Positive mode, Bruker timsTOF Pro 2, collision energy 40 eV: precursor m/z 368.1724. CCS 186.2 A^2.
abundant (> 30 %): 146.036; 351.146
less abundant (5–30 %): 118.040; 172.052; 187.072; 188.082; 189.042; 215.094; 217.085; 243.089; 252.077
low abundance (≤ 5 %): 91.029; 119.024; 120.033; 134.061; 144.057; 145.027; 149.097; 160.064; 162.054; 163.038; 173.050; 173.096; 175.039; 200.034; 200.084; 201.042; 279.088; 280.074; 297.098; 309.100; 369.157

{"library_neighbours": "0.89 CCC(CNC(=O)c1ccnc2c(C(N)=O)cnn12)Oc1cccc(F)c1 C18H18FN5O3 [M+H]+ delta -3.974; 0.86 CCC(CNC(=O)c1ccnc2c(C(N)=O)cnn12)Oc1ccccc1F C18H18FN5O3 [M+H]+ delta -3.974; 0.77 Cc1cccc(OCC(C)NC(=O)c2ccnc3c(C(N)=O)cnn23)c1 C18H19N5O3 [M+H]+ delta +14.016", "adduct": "[M+H]+", "candidate_formulas": "C10H23FN9O3P (+1.6 ppm), C18H29Cl2F2N (+1.7 ppm), C19H21N5O3 (+1.9 ppm), C14H21F4N5O2 (+5.4 ppm), C24H21N3O (-9.1 ppm); 57 CHNOPSFCl formulas within 10 ppm", "formula": "C19H21N5O3", "fragments": "351.146 C19H19N4O3+, 215.094 C11H11N4O+, 146.036 C7H4N3O+", "smiles": "CCC(CNC(=O)c1ccnc2c(C(N)=O)cnn12)Oc1cccc(C)c1", "name": "N7-[2-(3-methylphenoxy)butyl]pyrazolo[1,5-a]pyrimidine-3,7-dicarboxamide"}
